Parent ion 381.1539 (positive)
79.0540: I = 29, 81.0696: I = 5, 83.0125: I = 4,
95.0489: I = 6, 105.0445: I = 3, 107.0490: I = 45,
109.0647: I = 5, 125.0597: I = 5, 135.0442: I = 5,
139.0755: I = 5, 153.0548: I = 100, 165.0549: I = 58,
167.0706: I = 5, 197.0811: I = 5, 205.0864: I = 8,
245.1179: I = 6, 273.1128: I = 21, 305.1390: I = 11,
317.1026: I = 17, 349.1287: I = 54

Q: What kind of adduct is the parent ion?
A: [M+H]+
Q: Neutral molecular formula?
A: C19H24O8
Q: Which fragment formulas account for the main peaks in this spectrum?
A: 349.1287 C18H21O7+; 165.0549 C9H9O3+; 153.0548 C8H9O3+; 107.0490 C7H7O+; 79.0540 C6H7+
Q: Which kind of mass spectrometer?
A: Orbitrap ID-X
Q: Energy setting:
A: merged NCE 15/20/60
